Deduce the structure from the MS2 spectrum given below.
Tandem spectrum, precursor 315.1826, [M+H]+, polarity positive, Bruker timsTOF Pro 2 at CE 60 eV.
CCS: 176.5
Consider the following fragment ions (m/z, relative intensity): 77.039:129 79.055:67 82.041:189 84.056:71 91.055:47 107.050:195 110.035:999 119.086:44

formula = C17H22N4O2
name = 2-methyl-N-[1-(propan-2-yl)-1H-pyrazol-3-yl]-2,3,4,5-tetrahydro-1,4-benzoxazepine-4-carboxamide
smiles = CC1CN(C(=O)Nc2ccn(C(C)C)n2)Cc2ccccc2O1
